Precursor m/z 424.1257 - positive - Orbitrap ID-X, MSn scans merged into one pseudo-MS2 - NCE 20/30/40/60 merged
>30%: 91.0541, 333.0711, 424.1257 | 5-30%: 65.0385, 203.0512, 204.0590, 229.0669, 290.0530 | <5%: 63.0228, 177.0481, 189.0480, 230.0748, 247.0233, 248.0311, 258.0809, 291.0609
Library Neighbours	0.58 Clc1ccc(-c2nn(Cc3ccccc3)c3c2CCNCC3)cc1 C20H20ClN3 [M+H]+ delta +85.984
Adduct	[M+H]+
Neutral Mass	423.1188
Formula	C21H21N5OS2
Precursor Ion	C21H22N5OS2+
Smiles	CC(=O)CSc1nnc(-c2sc3nc(C)cc(C)c3c2N)n1Cc1ccccc1
Name	1-{[5-(3-amino-4,6-dimethylthieno[2,3-b]pyridin-2-yl)-4-benzyl-4H-1,2,4-triazol-3-yl]sulfanyl}acetone
